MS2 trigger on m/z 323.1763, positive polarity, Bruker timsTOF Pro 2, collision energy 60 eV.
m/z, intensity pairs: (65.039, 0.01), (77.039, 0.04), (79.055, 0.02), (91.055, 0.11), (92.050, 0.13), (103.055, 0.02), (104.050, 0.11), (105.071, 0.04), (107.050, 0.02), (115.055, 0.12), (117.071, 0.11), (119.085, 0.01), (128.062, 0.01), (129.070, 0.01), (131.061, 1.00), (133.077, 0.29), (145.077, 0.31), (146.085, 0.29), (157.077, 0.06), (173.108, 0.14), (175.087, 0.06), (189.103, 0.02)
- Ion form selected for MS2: [M+H]+
- Neutral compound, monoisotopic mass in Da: 322.1681
- Predicted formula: C20H22N2O2
- Determine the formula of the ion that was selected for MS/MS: C20H23N2O2+
- Functional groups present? alcohol; benzene ring; imidazole
- Give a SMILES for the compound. C(C(O)COc1ccc2c(c1)CCC2)n1c(C)nc2ccccc21
